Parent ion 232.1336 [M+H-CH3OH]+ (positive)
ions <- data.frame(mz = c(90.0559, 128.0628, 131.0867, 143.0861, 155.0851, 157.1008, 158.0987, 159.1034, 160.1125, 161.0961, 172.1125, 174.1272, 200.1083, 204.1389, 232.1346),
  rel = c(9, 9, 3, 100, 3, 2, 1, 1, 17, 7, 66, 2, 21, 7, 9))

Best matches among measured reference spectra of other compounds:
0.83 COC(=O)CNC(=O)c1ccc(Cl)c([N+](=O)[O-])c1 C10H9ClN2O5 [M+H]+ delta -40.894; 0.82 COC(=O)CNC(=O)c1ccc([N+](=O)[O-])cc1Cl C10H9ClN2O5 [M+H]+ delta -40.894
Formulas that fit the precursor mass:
C8H21N7OS (-1.1 ppm), C15H21NO3 (+1.5 ppm), C8H18FN7O2 (+7.4 ppm); 8 CHNOPSFCl formulas within 10 ppm
What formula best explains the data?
C15H21NO3
Fragment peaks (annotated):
200.1083 C13H14NO+, 172.1125 C12H14N+, 160.1125 C11H14N+, 143.0861 C11H11+, 128.0628 C10H8+
Molecule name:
2,2-dimethoxy-N-(2-methyl-1,2,3,4-tetrahydronaphthalen-1-yl)acetamide
Structure, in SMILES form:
c1cccc2c1CCC(C)C2NC(=O)C(OC)OC
Instrument:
Bruker timsTOF Pro 2
Energy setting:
20 eV
CCS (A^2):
151.2
